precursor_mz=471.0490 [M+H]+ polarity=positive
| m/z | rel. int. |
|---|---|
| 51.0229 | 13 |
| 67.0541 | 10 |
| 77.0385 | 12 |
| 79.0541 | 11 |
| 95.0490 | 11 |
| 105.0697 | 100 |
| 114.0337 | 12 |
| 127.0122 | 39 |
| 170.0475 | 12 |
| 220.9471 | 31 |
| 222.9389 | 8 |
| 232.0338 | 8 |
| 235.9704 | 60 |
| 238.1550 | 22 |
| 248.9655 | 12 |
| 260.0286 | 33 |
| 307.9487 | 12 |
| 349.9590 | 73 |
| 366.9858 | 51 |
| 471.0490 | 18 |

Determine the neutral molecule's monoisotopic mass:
470.0412
Give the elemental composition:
C21H19BrN4O2S
Equivalents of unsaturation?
14
Detected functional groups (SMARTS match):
amide; thioether; benzene ring; furan; aryl bromide
2D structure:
CC(NC(=O)CSc1nnc(-c2cc3cc(Br)ccc3o2)n1C)c1ccccc1
Compound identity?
2-{[5-(5-bromo-1-benzofuran-2-yl)-4-methyl-4H-1,2,4-triazol-3-yl]sulfanyl}-N-(1-phenylethyl)acetamide
Which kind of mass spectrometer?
Orbitrap ID-X, MSn scans merged into one pseudo-MS2
Collision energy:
merged NCE 20/30/40/60
